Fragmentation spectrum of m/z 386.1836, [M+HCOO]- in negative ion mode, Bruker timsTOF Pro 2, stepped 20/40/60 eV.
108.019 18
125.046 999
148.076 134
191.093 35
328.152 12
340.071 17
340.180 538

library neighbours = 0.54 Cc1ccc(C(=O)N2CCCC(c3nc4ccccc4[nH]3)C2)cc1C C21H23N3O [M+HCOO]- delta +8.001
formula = C18H23N5O2
fragments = 340.180 C18H22N5O2-; 191.093 C9H11N4O-; 148.076 C9H10NO-; 125.046 C4H5N4O-
rdbe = 10
smiles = Cc1cccc(C)c1C(=O)N1CCC(n2cnc(C(N)=O)c2N)CC1
